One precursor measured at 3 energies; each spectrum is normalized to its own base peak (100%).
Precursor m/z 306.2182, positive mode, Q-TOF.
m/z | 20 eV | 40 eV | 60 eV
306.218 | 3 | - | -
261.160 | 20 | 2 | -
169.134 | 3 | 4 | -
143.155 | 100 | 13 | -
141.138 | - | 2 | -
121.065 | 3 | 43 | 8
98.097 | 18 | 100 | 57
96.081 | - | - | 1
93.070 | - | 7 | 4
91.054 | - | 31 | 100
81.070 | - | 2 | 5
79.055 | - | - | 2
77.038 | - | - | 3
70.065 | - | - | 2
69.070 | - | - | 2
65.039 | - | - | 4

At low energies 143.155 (C8H19N2+) dominates the spectrum; 91.054 (C7H7+) does so at high energies.
Adduct	[M+H]+
Formula	C17H27N3O2
Smiles	COc1ccccc1CNC(=O)N1CCCCC1CN(C)C
